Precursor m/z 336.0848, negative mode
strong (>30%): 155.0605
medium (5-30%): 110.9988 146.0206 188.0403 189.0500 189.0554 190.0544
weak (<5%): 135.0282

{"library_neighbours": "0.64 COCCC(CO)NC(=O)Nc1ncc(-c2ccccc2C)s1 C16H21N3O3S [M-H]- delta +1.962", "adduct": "[M-H]-", "formula": "C15H19N3O2S2", "fragments": "189.0500 C10H9N2S-, 188.0403 C10H8N2S-", "smiles": "Cc1ccccc1-c1cnc(NC(=O)NC(C)CS(C)=O)s1", "instrument": "Bruker timsTOF Pro 2", "collision_energy": "60 eV", "ccs": "185.2"}
